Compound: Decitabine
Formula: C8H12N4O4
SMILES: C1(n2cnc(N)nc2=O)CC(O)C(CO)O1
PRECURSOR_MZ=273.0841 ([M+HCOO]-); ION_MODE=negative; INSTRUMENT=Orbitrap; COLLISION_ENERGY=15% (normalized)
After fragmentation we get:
44.9980:82; 94.0410:8; 111.0311:4; 184.0721:100; 227.0778:26
